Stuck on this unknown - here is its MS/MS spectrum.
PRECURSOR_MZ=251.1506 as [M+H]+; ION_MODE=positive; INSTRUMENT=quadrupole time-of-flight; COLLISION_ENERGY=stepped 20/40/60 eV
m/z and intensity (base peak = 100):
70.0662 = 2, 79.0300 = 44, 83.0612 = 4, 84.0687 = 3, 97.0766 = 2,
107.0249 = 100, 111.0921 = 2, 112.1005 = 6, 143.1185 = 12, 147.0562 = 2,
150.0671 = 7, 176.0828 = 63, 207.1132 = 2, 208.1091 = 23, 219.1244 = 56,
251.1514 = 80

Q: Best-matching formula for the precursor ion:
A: C12H19N4O2+
Q: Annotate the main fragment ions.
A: 219.1244 C11H15N4O+; 208.1091 C10H14N3O2+; 176.0828 C9H10N3O+; 107.0249 C5H3N2O+; 79.0300 C4H3N2+
Q: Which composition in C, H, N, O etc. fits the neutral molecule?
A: C12H18N4O2
Q: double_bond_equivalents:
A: 6
Q: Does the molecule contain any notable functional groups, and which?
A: amide, methoxy, tertiary amine, piperazine, pyrimidine
Q: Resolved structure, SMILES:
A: C1CN(CCOC)CCN1C(=O)c1cncnc1
